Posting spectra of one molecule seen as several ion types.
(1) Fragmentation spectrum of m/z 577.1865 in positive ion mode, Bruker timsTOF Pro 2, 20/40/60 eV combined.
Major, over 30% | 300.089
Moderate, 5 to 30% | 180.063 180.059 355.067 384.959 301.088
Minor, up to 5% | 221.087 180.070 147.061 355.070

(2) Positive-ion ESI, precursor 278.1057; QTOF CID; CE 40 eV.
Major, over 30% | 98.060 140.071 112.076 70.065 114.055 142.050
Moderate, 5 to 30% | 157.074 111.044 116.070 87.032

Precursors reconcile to 277.0986 from 577.1865 as [2M+Na]+; 277.0984 from 278.1057 as [M+H]+.
Which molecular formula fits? C11H19NO5S. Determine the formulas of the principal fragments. from the [2M+Na]+ precursor, 300.089 C11H19NNaO5S+, 180.070 C6H14NO3S+, 180.063 C7H11NNaO3+. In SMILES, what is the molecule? O=S(=O)(CC(=O)N1CCC(C(=O)O)C1)C(C)(C)C.
